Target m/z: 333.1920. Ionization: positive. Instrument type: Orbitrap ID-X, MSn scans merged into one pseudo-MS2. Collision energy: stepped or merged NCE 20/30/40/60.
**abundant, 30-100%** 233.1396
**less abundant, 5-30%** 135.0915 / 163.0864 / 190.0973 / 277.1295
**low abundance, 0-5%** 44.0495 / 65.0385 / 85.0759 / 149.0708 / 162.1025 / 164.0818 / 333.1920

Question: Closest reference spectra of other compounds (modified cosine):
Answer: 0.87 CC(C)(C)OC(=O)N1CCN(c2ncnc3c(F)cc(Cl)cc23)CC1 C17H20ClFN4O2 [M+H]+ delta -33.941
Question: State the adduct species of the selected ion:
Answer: [M+H]+
Question: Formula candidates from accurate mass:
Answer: C15H26F2N4S (+0.3 ppm), C17H24N4O3 (-0.4 ppm), C14H28ClF3N2O (+1.5 ppm), C12H24F4N4O2 (+3.6 ppm), C10H21FN10O2 (+4.3 ppm); 15 CHNOPSFCl formulas within 5 ppm
Question: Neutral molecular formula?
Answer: C17H24N4O3
Question: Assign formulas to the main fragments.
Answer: 277.1295 C13H17N4O3+; 233.1396 C12H17N4O+; 190.0973 C10H12N3O+; 149.0708 C8H9N2O+
Question: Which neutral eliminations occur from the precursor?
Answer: C4H8 (butene) to 277.1295; C5H8O2 (a Boc group, as isobutene + CO2) to 233.1396
Question: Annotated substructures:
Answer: ketone, carbamate, piperazine, pyrimidine
Question: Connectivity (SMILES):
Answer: CC1CC(=O)c2ncnc(N3CCN(C(=O)OC(C)(C)C)CC3)c21
